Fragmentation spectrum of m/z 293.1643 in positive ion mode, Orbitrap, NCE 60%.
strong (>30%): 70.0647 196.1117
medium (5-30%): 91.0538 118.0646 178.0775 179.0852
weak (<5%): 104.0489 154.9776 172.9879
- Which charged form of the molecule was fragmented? [M+H-H2O]+
- Give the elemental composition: C19H22N2O2
- Which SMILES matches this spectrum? C1CCC(C(=O)NC(c2ccccc2)C(O)c2ccccc2)N1
